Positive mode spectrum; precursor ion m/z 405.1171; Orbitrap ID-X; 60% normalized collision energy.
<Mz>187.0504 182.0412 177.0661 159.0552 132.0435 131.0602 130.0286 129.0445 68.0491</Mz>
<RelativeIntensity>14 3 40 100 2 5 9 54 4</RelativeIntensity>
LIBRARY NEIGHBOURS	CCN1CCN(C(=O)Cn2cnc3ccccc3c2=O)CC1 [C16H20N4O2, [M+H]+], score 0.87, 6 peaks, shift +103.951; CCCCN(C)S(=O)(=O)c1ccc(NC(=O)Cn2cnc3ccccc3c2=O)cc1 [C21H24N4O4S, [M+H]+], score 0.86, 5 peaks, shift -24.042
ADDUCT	[M+H]+
NEUTRAL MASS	404.1096
FORMULA	C19H15F3N4O3
FRAGMENTS	187.0504 C10H7N2O2+, 177.0661 C9H9N2O2+, 159.0552 C9H7N2O+, 130.0286 C8H4NO+, 129.0445 C8H5N2+
SMILES	O=C(Cn1cnc2ccccc2c1=O)N1CC(Oc2ccnc(C(F)(F)F)c2)C1
